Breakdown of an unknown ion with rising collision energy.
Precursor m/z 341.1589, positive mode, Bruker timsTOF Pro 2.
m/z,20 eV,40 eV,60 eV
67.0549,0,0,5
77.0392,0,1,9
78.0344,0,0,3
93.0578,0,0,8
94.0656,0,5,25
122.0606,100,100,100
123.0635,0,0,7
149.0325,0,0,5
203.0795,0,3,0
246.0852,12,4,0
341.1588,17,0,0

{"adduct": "[M+H]+", "fragments": "246.0852 C10H11F3N3O+; 122.0606 C7H8NO+; 94.0656 C6H8N+", "formula": "C16H19F3N4O", "smiles": "Cc1ccn(C)c1C(=O)N1CCCC(c2ncc(C(F)(F)F)[nH]2)C1"}
